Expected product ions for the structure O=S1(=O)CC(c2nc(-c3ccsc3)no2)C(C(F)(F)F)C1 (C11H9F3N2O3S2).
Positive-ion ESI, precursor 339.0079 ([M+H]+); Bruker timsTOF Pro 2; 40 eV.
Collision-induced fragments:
196.9886 = 62
176.9819 = 56
168.9935 = 20
156.9758 = 14
148.9871 = 100
146.9907 = 10
128.9808 = 17
126.9858 = 8
125.0168 = 92
123.0415 = 11
121.0261 = 14
120.9917 = 55
103.0355 = 29
98.0062 = 16
83.0286 = 10
77.0199 = 20
Ion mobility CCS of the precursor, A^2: 164.0
